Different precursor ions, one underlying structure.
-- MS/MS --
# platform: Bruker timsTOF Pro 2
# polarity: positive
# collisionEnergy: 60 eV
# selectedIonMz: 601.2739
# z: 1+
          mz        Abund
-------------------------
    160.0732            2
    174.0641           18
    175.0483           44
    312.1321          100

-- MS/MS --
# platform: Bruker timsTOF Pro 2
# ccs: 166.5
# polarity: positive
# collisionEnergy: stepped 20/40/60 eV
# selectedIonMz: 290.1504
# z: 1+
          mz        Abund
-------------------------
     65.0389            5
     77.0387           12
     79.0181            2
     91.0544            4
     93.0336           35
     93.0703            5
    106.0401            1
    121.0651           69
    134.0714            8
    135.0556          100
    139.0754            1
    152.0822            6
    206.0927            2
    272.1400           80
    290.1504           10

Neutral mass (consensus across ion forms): 289.1423 from 601.2739 as [2M+Na]+; 289.1431 from 290.1504 as [M+H]+
formula	C15H19N3O3
fragments	from the [2M+Na]+ precursor, 312.1321 C15H19N3NaO3+, 174.0641 C7H9N3NaO+
smiles	O=C(NC1C2CCC(C2)C1C(=O)O)c1cc2n(n1)CCC2
